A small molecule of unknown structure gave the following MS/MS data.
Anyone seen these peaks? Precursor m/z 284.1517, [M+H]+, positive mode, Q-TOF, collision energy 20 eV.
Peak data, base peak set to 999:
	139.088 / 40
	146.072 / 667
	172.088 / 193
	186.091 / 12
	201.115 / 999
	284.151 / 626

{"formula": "C15H17N5O", "smiles": "Cc1cc(CN2CCN(c3ccc(C#N)cn3)CC2)no1", "name": "6-{4-[(5-methyl-1,2-oxazol-3-yl)methyl]piperazin-1-yl}pyridine-3-carbonitrile"}
